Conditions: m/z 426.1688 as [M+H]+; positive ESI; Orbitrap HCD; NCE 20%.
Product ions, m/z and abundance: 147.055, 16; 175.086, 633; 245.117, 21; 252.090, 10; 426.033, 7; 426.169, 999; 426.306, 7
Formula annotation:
C22H24ClN5O2
Compound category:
Benzimidazoles
SMILES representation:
O=c1[nH]c2ccccc2n1CCCN1CCC(n2c(=O)[nH]c3cc(Cl)ccc32)CC1
Name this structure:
domperidone
